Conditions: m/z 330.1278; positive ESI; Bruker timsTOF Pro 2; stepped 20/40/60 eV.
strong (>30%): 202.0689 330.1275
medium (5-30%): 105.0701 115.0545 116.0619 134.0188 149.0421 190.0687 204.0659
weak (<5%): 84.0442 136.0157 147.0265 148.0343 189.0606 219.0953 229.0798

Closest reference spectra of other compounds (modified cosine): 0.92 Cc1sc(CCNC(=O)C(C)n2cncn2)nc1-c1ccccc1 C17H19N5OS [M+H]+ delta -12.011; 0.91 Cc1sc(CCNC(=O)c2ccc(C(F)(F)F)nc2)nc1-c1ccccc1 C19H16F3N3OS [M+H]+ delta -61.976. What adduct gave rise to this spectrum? [M+H]+. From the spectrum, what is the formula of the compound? C17H19N3O2S. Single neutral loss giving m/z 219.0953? C5H5NO2. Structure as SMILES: Cc1sc(CCNC(=O)C2CCC(=O)N2)nc1-c1ccccc1.
